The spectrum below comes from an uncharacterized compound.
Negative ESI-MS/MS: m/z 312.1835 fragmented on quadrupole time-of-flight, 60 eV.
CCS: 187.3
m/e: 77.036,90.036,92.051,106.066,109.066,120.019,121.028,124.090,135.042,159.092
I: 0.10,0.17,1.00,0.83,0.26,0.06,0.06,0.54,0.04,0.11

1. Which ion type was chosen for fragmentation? [M-H]-
2. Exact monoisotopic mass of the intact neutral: 313.1903
3. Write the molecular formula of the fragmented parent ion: C17H22N5O-
4. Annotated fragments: 159.092 C10H11N2-; 135.042 C6H5N3O-; 121.028 C5H3N3O-; 120.019 C5H2N3O-; 106.066 C7H8N-; 92.051 C6H6N-; 90.036 C6H4N-
5. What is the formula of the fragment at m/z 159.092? C10H11N2-
6. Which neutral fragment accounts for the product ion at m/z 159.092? C7H11N3O
7. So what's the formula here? C17H23N5O
8. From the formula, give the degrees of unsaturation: 9
9. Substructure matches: aniline nitrogen, urea, benzene ring, piperazine, pyrazole
10. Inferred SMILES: CCc1cc(NC(=O)N2CCN(c3ccccc3)CC2)n(C)n1
